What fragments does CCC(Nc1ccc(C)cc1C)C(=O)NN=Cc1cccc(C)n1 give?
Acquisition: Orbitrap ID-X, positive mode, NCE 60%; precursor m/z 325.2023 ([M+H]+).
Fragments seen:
strong (>30%): 147.1042 162.1277
medium (5-30%): 106.0649 119.0601 120.0806 132.0806 136.0868
weak (<5%): 56.0492 105.0695 107.0728 110.0599 118.0650 121.0882 130.0774 134.0962 146.0963
